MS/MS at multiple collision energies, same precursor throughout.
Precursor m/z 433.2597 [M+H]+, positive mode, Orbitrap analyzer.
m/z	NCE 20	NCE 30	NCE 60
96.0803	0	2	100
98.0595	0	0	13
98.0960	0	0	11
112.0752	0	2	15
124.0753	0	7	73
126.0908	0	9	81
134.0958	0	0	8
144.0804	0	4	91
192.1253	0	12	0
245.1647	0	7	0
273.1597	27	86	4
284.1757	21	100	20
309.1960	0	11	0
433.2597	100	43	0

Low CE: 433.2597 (C26H33N4O2+) most intense. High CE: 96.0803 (C6H10N+) most intense.
Based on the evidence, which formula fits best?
C26H32N4O2
SMILES:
C(=O)(NCCc1c[nH]c2ccccc12)C1CCN(CC(=O)Nc2cc(C)cc(C)c2)CC1
